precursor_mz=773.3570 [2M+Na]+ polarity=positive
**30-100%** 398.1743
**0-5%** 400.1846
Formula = C24H25NO3
Instrument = Bruker timsTOF Pro 2
Collision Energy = 20 eV
Ccs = 267.6
